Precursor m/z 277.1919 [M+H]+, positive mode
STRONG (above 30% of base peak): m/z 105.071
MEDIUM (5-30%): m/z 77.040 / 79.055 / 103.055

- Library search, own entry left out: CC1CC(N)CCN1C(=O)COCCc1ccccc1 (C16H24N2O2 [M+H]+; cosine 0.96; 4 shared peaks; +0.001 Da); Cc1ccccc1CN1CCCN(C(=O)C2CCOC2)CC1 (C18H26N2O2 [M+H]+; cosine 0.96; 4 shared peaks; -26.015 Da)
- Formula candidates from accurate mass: C9H24N8S (+0.6 ppm), C16H24N2O2 (+3.1 ppm), C15H29ClO2 (-3.6 ppm), C11H25ClN6 (+6.2 ppm); 8 CHNOPSFCl formulas within 10 ppm
- Provide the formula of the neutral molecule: C16H24N2O2
- What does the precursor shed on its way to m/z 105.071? C8H16N2O2
- Which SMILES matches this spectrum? c1cccc(C(C)NC(=O)CNC(C)C2CCOC2)c1
- Instrument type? Bruker timsTOF Pro 2
- CE: 40 eV
- Collision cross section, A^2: 171.9
